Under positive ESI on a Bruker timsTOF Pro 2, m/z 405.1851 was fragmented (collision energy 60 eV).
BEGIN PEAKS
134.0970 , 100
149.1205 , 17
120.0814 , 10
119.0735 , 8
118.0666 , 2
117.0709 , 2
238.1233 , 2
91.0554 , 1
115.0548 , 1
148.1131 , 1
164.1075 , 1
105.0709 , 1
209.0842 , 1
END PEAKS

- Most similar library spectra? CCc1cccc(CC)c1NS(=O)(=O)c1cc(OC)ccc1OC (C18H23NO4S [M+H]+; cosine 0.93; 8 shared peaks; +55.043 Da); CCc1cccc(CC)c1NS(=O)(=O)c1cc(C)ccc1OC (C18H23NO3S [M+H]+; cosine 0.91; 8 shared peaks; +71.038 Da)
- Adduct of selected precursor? [M+H]+
- Which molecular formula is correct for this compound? C21H28N2O4S
- Give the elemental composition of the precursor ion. C21H29N2O4S+
- Note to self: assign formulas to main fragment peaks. 149.1205 C10H15N+; 134.0970 C9H12N+; 120.0814 C8H10N+; 119.0735 C8H9N+
- Name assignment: N-(2-{3-[(2,6-diethylphenyl)sulfamoyl]-4-methoxyphenyl}ethyl)acetamide
- Structure, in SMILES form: CCc1cccc(CC)c1NS(=O)(=O)c1cc(CCNC(C)=O)ccc1OC
